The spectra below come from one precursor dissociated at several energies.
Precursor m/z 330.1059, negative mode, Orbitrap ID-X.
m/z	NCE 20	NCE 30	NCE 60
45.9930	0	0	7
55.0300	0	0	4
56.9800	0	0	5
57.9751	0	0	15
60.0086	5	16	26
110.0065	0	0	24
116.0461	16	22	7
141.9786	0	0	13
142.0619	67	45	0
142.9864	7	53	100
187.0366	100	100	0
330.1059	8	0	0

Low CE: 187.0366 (C7H11N2S2-) most intense. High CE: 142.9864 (C5H5NS2-) most intense.
Adduct: [M-H]-
Fragments: 187.0366 C7H11N2S2-, 142.9864 C5H5NS2-, 142.0619 C5H8N3O2-, 141.9786 C5H4NS2-, 116.0461 C3H6N3O2-, 110.0065 C5H4NS-
Formula: C12H21N5O2S2
Class: Azoles / Thiazoles
Smiles: CNC(=C[N+](=O)[O-])NCCSCc1csc(CN(C)C)n1
Name: Axid Ar
